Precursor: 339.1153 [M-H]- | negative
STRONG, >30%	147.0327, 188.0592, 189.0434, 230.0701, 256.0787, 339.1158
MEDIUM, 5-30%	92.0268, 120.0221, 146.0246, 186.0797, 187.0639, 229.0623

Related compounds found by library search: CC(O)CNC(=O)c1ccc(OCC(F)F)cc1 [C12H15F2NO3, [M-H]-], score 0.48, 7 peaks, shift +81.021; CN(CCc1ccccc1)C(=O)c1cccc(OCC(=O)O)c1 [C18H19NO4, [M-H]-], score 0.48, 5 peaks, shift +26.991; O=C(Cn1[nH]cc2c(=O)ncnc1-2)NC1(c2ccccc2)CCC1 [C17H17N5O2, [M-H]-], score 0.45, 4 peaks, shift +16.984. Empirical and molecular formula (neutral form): C19H17FN2O3. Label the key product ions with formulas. 230.0701 C12H10N2O3-; 188.0592 C10H8N2O2-; 186.0797 C11H10N2O-; 147.0327 C8H5NO2-; 146.0246 C8H4NO2-. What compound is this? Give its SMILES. Cc1noc(C)c1NC(=O)c1cccc(OCc2ccc(F)cc2)c1. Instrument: Bruker timsTOF Pro 2. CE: 20 eV. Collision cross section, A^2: 188.6.
